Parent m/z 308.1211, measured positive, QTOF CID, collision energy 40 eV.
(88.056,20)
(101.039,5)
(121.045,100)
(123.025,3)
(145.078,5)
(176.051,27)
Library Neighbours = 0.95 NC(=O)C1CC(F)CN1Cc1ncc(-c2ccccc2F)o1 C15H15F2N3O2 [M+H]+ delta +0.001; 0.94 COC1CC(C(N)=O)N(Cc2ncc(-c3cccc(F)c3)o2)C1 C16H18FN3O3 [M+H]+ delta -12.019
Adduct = [M+H]+
Formula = C15H15F2N3O2
Fragments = 145.078 C6H10FN2O+, 88.056 C4H7FN+
Smiles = NC(=O)C1CC(F)CN1Cc1ncc(-c2cccc(F)c2)o1
